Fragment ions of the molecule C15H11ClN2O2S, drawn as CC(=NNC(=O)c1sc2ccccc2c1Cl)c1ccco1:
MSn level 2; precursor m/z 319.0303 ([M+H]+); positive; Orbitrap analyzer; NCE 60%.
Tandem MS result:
> {42.0336, 4}
> {53.0383, 36}
> {55.0175, 4}
> {67.0538, 3}
> {80.0490, 16}
> {81.0330, 11}
> {95.0124, 3}
> {108.0439, 100}
> {154.9712, 6}
> {166.9716, 14}
> {194.9665, 31}
